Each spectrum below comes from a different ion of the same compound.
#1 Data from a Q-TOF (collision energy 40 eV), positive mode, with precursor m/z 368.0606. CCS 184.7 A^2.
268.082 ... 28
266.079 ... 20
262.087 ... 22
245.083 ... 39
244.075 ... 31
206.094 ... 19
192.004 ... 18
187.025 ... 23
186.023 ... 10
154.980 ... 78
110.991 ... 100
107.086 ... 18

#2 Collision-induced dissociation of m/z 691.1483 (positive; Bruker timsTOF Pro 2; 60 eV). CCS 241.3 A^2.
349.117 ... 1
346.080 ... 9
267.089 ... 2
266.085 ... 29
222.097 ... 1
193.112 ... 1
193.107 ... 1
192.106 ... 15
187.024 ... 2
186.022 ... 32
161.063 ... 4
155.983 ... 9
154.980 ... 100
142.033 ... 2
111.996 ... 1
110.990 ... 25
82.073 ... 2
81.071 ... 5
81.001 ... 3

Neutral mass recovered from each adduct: 345.0714 from 368.0606 as [M+Na]+, 345.0705 from 691.1483 as [2M+H]+.
FORMULA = C14H19NO5S2
FRAGMENTS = from the [M+Na]+ precursor, 262.087 C12H17NNaO2S+; 244.075 C12H15NNaOS+; 186.023 C7H8NO3S+; 154.980 C6H3O3S+; 110.991 C5H3OS+
SMILES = CN(C(=O)c1ccc(C(=O)O)s1)C1CCCCC1S(C)(=O)=O
